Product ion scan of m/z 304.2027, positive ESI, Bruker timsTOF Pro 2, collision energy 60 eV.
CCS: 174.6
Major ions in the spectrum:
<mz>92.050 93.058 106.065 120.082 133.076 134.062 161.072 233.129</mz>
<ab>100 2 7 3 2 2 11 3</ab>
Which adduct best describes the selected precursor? [M+H]+
Suggest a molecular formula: C17H25N3O2
Which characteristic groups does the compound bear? amide; methoxy; tertiary amine; pyridine; pyrrolidine
2D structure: c1cc(C)nc(C(=O)N2CC(OC)CC2CN2CCCC2)c1
